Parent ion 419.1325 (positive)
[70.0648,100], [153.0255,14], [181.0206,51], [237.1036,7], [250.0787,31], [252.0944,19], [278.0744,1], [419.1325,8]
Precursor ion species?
[M+H]+
Molecular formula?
C20H17F3N4O3
Elucidated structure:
COc1ccc(NC(=O)N2CCCC2c2nc(-c3ccc(F)cc3F)no2)cc1F
Instrument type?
Orbitrap ID-X
Which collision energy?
merged NCE 15/20/60
